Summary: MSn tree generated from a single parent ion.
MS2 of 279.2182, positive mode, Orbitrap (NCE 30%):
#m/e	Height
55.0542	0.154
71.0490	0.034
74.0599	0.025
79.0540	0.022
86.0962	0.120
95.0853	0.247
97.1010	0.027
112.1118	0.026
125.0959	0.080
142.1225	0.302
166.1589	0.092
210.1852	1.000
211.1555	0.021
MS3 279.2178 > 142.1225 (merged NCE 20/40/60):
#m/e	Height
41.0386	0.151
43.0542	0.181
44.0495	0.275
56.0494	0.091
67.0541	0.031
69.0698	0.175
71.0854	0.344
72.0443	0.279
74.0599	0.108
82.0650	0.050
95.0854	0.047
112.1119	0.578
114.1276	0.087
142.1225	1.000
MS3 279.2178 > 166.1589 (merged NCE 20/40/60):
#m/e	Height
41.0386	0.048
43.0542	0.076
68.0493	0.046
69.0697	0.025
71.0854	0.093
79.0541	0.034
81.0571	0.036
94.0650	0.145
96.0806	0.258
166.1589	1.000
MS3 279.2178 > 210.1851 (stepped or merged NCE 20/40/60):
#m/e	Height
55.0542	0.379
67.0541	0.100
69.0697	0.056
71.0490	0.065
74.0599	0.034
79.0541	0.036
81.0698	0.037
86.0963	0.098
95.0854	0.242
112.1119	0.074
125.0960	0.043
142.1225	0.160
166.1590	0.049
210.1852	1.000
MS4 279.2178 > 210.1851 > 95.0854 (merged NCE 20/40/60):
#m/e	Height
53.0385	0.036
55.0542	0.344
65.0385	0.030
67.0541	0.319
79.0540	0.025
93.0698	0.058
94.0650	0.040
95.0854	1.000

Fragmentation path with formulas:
C15H27N4O+ -(C7H11N3)-> C8H16NO+
C15H27N4O+ -(C4H7N3O)-> C11H20N+
C15H27N4O+ -(C2H3N3)-> C13H24NO+ -(C6H13NO)-> C7H11+
- Adduct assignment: [M+H]+
- Suggest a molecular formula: C15H26N4O
- SMILES: CC(C)(C(C)NC1CCOC2(CCC2)C1)n1cncn1
